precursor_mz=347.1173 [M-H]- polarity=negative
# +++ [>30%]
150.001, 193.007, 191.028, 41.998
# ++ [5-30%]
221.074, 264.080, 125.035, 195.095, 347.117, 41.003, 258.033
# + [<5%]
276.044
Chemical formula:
C16H20N4O3S
Formula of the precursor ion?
C16H19N4O3S-
double_bond_equivalents:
9
Give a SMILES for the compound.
Cc1cc(C(=O)Nc2sc3c(c2C(N)=O)CCN(C(C)C)C3)no1
Instrument:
Orbitrap ID-X
Collision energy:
45% (normalized)
